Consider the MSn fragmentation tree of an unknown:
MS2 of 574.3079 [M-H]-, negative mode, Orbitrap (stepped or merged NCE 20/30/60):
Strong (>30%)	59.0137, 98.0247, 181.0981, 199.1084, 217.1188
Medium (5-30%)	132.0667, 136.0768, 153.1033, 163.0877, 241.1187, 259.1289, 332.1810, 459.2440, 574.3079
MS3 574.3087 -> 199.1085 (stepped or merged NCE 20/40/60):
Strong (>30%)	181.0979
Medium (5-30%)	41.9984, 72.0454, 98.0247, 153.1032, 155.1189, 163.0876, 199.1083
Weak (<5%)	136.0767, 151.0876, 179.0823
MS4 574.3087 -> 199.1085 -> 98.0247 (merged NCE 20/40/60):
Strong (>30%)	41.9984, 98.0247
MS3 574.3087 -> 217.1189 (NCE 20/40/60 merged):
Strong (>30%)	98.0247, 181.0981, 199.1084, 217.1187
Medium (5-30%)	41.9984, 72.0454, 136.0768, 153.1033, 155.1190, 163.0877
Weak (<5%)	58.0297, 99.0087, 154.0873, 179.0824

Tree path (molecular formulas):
C25H44N5O10- -(C16H29N3O7)-> C9H15N2O3- -(C5H11NO)-> C4H4NO2-
C25H44N5O10- -(C16H27N3O6)-> C9H17N2O4-
Question: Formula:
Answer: C25H45N5O10
Question: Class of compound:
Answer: Fatty Acyls / Fatty amides
Question: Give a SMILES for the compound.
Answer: CC(=O)N(O)CCCCCNC(=O)CCC(=O)N(O)CCCCCNC(=O)CCC(=O)N(O)CCCCC(=O)O
Question: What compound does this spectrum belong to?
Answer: MFO-1
